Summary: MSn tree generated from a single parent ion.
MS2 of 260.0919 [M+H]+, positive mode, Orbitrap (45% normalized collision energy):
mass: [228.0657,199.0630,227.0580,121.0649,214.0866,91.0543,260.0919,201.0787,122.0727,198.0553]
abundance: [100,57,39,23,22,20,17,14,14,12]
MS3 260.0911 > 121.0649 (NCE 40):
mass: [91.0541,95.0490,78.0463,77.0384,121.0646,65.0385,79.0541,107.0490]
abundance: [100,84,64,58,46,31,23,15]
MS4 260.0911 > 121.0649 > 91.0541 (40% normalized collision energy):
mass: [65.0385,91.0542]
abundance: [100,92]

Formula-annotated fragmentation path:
C14H14NO4+ -(C6H5NO3)-> C8H9O+ -(CH2O)-> C7H7+
{"formula": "C14H13NO4", "smiles": "COc1ccc(C)cc1-n1cc(C(=O)O)ccc1=O"}
